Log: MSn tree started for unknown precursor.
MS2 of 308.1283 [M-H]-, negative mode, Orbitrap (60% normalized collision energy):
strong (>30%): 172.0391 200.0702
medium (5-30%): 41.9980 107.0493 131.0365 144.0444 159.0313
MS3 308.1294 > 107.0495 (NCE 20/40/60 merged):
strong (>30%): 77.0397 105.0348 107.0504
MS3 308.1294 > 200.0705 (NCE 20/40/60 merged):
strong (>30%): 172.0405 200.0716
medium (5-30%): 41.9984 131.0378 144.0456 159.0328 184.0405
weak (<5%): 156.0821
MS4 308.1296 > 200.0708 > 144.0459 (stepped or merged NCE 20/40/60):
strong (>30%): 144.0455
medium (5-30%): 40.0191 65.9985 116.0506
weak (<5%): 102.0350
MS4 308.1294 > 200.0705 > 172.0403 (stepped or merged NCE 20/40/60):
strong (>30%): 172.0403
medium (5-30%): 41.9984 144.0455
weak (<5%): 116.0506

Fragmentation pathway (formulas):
C19H18NO3- -(C12H11NO2)-> C7H7O-
C19H18NO3- -(C7H8O)-> C12H10NO2- -(C3H4O)-> C9H6NO-
C19H18NO3- -(C7H8O)-> C12H10NO2- -(C2H4)-> C10H6NO2-
Q: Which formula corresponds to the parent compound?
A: C19H19NO3
Q: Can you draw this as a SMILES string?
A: O=c1c(CCCOCc2ccccc2)c(O)[nH]c2ccccc12
